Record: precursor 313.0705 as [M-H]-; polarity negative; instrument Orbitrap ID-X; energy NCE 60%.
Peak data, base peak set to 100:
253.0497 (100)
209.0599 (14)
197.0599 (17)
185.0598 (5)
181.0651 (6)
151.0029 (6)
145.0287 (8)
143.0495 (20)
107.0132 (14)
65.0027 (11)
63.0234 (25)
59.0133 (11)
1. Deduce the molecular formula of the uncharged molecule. C17H14O6
2. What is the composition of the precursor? C17H13O6-
3. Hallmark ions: 59.0133 = acetate or sugar cross-ring ion
4. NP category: Shikimates and Phenylpropanoids > Flavonoids > Dihydroflavonols
5. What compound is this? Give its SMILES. CC(=O)OC1C(=O)c2c(O)cc(O)cc2OC1c1ccccc1
6. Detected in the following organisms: Populus yunnanensis, Populus tristis, Populus trichocarpa, Populus szechuanica and 8 more
